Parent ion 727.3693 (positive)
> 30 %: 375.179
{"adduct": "[2M+Na]+", "formula": "C20H24N4O2", "fragments": "375.179 C20H24N4NaO2+", "instrument": "Bruker timsTOF Pro 2", "collision_energy": "60 eV", "ccs": "251.7"}
